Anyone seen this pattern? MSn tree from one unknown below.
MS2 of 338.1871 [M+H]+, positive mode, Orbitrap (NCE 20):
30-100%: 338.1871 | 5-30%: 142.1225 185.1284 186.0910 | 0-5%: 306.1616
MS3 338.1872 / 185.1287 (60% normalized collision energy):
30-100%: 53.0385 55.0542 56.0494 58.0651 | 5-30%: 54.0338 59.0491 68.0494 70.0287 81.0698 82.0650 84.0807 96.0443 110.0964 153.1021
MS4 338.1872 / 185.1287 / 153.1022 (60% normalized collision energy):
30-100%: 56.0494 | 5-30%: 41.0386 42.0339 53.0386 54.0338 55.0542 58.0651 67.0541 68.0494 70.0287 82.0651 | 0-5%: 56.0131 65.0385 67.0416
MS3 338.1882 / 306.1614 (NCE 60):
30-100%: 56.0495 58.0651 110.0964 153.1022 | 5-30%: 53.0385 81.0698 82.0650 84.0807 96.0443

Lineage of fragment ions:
C17H25FN3O3+, minus C8H8FNO gives C9H17N2O2+, minus CH4O gives C8H13N2O+
C17H25FN3O3+, minus CH4O gives C16H21FN3O2+
Q: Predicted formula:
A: C17H24FN3O3
Q: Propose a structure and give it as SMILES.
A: COCCN1CCC(NC(=O)C(=O)Nc2ccc(C)cc2F)CC1
